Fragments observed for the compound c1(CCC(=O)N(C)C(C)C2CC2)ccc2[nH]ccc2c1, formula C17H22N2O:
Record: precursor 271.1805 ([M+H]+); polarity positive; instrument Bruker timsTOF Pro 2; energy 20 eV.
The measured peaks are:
mz,intensity
100.1133,33
130.0660,100
142.1237,10
144.0816,3
172.0764,85
184.0769,5
185.1088,3
198.1286,10
203.1189,92
215.1190,5
240.1385,5
271.1818,84
CCS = 167.2
